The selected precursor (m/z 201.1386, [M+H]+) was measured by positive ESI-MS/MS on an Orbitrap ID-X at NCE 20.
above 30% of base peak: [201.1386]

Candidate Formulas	C13H16N2 (-0.1 ppm)
Formula	C13H16N2
